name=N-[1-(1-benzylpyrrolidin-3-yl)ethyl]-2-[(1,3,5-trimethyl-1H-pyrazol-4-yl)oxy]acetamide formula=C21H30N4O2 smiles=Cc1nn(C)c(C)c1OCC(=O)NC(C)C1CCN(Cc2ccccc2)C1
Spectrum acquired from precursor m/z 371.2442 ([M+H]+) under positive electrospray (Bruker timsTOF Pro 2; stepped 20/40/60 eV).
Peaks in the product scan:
84.081[31]|91.055[585]|96.082[519]|110.097[43]|120.081[70]|127.087[26]|131.086[37]|132.083[36]|138.092[27]|155.119[160]|158.097[40]|160.113[264]|172.113[69]|186.128[41]|187.135[53]|188.144[30]|203.155[49]|231.149[39]|246.173[93]|371.245[1000]
